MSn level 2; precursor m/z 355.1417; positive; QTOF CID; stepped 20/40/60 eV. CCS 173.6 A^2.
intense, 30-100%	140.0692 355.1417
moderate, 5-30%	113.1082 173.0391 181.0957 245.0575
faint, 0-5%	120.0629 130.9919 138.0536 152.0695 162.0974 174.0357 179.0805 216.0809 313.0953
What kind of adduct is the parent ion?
[M+H]+
Neutral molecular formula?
C13H21F3N4O2S
Suggested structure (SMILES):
c1(S(=O)(=O)N2CCN(C(C)C(F)(F)F)CC2)cn(C(C)C)cn1
